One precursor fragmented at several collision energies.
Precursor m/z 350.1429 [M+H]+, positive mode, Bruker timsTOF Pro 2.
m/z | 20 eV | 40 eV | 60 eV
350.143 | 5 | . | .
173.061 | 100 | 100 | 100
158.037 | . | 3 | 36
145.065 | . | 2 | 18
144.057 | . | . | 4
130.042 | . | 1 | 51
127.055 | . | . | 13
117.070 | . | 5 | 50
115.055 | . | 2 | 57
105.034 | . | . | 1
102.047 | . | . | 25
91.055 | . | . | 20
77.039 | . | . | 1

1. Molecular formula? C18H23NO4S
2. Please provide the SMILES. CCc1oc2ccccc2c1C(=O)N(C)C1CCCC1S(C)(=O)=O
